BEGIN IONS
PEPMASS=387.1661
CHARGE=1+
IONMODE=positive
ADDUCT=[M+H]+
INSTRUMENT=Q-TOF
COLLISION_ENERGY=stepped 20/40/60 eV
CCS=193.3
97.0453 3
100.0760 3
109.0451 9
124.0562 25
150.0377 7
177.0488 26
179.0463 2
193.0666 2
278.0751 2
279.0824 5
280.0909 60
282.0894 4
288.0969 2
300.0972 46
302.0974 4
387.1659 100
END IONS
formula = C20H23FN4OS
groups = tertiary amine; aniline nitrogen; benzene ring; morpholine; thiophene; pyrimidine; aryl fluoride
smiles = Cc1sc2nc(CN3CCOCC3)nc(NCc3ccccc3F)c2c1C
